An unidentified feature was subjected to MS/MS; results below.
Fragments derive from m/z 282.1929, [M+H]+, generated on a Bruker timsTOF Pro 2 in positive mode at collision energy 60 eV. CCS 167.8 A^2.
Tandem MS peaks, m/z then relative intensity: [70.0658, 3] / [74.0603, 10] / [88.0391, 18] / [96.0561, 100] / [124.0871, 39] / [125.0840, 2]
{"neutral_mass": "281.1852", "fragments": "124.0871 C6H10N3+, 96.0561 C4H6N3+, 88.0391 C3H6NO2+", "formula": "C13H23N5O2", "smiles": "C1CCC1N(CCO)C(=O)NCc1nn(CC)nc1C"}
